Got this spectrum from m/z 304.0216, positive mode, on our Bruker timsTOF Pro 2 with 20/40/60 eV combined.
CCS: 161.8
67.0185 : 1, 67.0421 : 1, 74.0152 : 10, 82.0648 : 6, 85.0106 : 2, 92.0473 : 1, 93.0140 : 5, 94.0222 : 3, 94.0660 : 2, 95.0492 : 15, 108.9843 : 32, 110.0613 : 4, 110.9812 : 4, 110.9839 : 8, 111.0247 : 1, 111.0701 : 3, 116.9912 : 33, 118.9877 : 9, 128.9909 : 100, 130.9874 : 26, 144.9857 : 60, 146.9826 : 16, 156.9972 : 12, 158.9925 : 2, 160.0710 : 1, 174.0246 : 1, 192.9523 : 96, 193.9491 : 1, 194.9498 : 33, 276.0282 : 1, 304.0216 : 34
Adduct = [M+H-NH3]+
Neutral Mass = 320.0398
Formula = C12H14ClFN2O3S
Smiles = NC(=O)CC1(CNS(=O)(=O)c2ccc(Cl)cc2F)CC1
